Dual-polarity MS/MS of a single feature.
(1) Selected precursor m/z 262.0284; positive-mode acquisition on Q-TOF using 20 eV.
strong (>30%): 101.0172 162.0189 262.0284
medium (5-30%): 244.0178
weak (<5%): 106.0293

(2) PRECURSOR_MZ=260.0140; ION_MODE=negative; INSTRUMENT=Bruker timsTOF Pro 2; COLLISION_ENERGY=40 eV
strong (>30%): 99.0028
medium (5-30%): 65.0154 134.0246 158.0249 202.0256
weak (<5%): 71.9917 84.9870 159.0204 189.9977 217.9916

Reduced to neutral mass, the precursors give 261.0211 from 262.0284 as [M+H]+, 261.0213 from 260.0140 as [M-H]-.
1. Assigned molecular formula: C11H7N3O3S
2. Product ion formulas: from the [M-H]- precursor, 159.0204 C8H3N2O2-, 134.0246 C7H4NO2-, 99.0028 C3H3N2S-
3. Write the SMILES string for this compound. O=C(Nc1nccs1)c1cccc2[nH]c(=O)oc12
4. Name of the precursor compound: 2-oxo-N-(1,3-thiazol-2-yl)-2,3-dihydro-1,3-benzoxazole-7-carboxamide
